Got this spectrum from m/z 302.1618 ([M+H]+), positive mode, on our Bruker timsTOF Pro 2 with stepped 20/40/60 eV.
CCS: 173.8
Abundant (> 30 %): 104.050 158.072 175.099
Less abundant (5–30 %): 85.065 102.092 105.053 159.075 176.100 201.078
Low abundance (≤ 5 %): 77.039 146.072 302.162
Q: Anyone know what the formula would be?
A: C15H19N5O2
Q: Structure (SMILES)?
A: O=C(NCc1nc(-c2ccccc2)n[nH]1)NCC1CCCO1
